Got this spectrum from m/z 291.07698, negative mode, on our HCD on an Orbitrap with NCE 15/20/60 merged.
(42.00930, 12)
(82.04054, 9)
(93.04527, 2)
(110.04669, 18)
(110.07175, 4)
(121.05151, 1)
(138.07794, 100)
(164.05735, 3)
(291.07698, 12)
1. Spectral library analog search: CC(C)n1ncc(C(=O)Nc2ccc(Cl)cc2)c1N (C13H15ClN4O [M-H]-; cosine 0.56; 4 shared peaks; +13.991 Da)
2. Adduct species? [M-H]-
3. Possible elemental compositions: C14H16ClF3O (+0.3 ppm), C12H13ClN6O (+1.1 ppm), C11H13N6O2P (+1.7 ppm), C11H17ClF4O2 (-3.6 ppm); 21 CHNOPSFCl formulas within 5 ppm
4. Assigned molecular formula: C12H13ClN6O
5. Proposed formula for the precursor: C12H12ClN6O-
6. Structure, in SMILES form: O=C(Nc1cccc(Cl)c1)NC1(c2nn[nH]n2)CCC1
